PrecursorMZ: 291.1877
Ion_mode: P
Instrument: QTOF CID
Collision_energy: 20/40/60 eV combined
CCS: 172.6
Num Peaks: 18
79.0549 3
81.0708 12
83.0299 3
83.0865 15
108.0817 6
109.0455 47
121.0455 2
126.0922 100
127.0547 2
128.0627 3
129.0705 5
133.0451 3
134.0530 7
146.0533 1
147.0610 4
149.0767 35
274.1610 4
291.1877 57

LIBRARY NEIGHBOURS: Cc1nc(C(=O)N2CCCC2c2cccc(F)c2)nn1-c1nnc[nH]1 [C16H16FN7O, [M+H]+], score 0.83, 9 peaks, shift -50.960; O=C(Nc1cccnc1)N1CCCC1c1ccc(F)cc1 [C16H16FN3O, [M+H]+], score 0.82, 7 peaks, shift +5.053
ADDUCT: [M+H]+
NEUTRAL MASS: 290.1794
CANDIDATE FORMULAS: C14H24F2N2O2 (-0.6 ppm), C17H23FN2O (+3.4 ppm), C7H21F3N8O (+4.8 ppm), C12H23F5N2 (+7.9 ppm), C14H27FN2OS (-8.2 ppm); 13 CHNOPSFCl formulas within 10 ppm
FORMULA: C17H23FN2O
FRAGMENTS: 274.1610 C17H21FNO+, 149.0767 C10H10F+, 147.0610 C10H8F+, 134.0530 C9H7F+, 126.0922 C7H12NO+, 109.0455 C7H6F+, 83.0865 C6H11+, 81.0708 C6H9+
DIAGNOSTIC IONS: 109.0455 = fluorobenzyl
SMILES: C1CC(NC2CC(c3ccc(F)cc3)C2)CC(C(N)=O)C1
NAME: 3-{[3-(4-fluorophenyl)cyclobutyl]amino}cyclohexane-1-carboxamide
